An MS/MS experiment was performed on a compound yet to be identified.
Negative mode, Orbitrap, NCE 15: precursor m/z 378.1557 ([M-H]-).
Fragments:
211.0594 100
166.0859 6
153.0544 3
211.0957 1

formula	C19H25NO7
groups	carboxylic acid; ester; methoxy; tertiary amine; benzene ring; piperidine; pyrrolidine
smiles	COc1cc(C(=O)OC2(C(=O)O)CC3CCC(C2)N3C)cc(OC)c1OC
